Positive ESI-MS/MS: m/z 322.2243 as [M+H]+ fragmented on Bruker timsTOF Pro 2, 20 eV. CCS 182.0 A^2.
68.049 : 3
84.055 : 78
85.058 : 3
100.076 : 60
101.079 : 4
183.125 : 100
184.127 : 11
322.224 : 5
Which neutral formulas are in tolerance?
C16H27N5O2 (+1.7 ppm), C11H28ClN9 (+4.4 ppm), C15H31NO6 (+5.9 ppm), C14H26F3N5 (+9.3 ppm); 10 CHNOPSFCl formulas within 10 ppm
Which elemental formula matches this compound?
C16H27N5O2
Top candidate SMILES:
N1(C(=O)NC(C)C2CCCC2)CC(OC)CC1c1nncn1C
